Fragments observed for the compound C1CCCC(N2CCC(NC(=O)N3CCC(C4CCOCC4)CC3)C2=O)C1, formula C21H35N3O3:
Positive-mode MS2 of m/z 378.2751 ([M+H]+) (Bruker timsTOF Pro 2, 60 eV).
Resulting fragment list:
>30%: 99.056 [C4H7N2O+] | 5-30%: 67.055 [C5H7+], 79.055 [C6H7+], 81.070 [C6H9+], 83.086 [C6H11+], 91.055 [C7H7+], 93.070 [C7H9+], 107.086 [C8H11+], 109.102 [C8H13+], 127.051 [C5H7N2O2+], 170.155 [C10H20NO+], 209.129 [C11H17N2O2+]
CCS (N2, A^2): 206.3
